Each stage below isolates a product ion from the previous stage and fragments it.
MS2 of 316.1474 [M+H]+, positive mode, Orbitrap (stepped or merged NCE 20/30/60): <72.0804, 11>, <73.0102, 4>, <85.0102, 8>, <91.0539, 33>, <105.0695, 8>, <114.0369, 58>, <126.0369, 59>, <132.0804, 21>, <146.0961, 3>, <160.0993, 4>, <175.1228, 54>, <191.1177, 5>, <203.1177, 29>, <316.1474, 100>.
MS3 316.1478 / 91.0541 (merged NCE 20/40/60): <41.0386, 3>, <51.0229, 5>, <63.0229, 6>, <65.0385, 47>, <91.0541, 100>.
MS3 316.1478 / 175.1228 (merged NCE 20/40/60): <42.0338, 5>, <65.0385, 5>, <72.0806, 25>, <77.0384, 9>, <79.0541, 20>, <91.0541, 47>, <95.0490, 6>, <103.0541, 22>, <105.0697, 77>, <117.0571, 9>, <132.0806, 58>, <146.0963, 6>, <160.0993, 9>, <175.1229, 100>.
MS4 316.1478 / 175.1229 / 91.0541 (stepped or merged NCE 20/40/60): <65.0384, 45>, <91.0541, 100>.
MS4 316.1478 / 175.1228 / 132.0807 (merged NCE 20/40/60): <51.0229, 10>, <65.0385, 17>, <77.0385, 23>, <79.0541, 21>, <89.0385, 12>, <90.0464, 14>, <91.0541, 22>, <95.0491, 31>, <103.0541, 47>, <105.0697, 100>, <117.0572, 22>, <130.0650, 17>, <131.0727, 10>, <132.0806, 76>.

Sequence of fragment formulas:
C17H22N3OS+, minus C10H15N3OS gives C7H7+
C17H22N3OS+, minus C6H7NOS gives C11H15N2+, minus C4H8N2 gives C7H7+
C17H22N3OS+, minus C6H7NOS gives C11H15N2+, minus C2H5N gives C9H10N+
Elemental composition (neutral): C17H21N3OS
Give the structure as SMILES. Cc1nc(C)c(CN2CCN(Cc3ccccc3)C(=O)C2)s1
